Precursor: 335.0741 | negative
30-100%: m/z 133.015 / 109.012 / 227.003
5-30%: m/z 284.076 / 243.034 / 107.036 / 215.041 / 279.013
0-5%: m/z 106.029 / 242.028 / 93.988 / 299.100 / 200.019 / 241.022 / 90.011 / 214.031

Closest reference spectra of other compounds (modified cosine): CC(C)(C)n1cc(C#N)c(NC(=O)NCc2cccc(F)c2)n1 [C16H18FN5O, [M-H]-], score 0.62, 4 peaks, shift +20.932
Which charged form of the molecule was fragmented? [M-H]-
Which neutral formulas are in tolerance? C15H17ClN4OS (+0.6 ppm), C11H16N2O10 (+2.6 ppm), C10H15Cl2FN8 (+9.8 ppm); 103 CHNOPSFCl formulas within 10 ppm
Which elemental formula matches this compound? C15H17ClN4OS
Note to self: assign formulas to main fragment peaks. 284.076 C14H12N4OS-, 227.003 C10H3N4OS-, 133.015 C5HN4O-, 109.012 C6H5S-, 107.036 C4H3N4-
Propose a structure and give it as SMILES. CC(C(=O)Nc1nn(C(C)(C)C)cc1C#N)c1ccc(Cl)s1
MS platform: Bruker timsTOF Pro 2
CE: 40 eV
Collision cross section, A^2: 186.9
